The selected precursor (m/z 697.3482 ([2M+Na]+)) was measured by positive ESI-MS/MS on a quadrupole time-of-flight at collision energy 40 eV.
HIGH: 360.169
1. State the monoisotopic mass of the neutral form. 337.1790
2. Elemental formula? C20H23N3O2
3. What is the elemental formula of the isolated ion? C40H46N6NaO4+
4. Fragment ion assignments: 360.169 C20H23N3NaO2+
